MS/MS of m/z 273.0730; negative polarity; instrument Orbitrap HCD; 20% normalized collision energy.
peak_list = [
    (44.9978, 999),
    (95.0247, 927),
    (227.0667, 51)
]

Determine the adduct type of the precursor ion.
[M+HCOO]-
Determine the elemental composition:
C9H12N2O5
Which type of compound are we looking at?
Nucleosides, nucleotides, and analogues > Pyrimidine nucleosides
Identified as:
Zebularine
Structure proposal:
O=c1ncccn1C1OC(CO)C(O)C1O
